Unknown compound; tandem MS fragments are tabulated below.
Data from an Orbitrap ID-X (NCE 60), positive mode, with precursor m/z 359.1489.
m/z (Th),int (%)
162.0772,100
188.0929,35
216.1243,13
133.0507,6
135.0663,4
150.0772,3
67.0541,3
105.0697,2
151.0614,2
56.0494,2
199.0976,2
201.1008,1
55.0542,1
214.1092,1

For [M+H]+ the neutral molecule weighs 359.1489 - 1.0073 = 358.1416.
Mass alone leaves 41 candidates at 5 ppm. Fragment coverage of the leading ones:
C14H15FN10O +0.5 ppm, 100%
C16H19ClN8 -1.4 ppm, 99%
C11H16F2N10O2 -2.7 ppm, 100%
C12H20FN8O2P -4.1 ppm, 100%
Explained-intensity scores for C16H19ClN8 and C14H15FN10O are indistinguishable; the molecular formula is C16H19ClN8 (-1.4 ppm, RDBE 11).
Fragment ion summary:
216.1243 C11H14N5+, loss of C5H6ClN3
188.0929 C9H10N5+, loss of C7H10ClN3
162.0772 C7H8N5+, loss of C9H12ClN3
135.0663 C6H7N4+, loss of C10H13ClN4
133.0507 C6H5N4+, loss of C10H15ClN4
The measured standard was 5-chloro-N-methyl-N-[1-(9-methyl-9H-purin-6-yl)piperidin-4-yl]pyrimidin-2-amine (C16H19ClN8), SMILES CN(c1ncc(Cl)cn1)C1CCN(c2ncnc3c2ncn3C)CC1.
